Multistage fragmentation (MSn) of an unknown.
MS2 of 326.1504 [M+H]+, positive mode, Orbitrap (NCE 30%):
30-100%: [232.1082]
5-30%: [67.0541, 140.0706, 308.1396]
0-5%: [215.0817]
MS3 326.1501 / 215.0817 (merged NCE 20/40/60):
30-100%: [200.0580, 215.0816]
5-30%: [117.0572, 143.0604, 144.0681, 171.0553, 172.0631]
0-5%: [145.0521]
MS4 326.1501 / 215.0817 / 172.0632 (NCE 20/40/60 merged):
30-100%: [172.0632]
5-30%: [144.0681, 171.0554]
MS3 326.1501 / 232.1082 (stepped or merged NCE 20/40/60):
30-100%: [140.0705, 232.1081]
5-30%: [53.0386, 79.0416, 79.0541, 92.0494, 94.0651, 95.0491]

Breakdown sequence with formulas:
C18H20N3O3+, minus C6H9NO gives C12H11N2O2+, minus C2H3O gives C10H8N2O+
C18H20N3O3+, minus C6H6O gives C12H14N3O2+
Deduce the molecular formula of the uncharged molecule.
C18H19N3O3
Inferred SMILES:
COc1cccc(Cn2cccc(NC(=O)C3CC=CC3)c2=O)n1
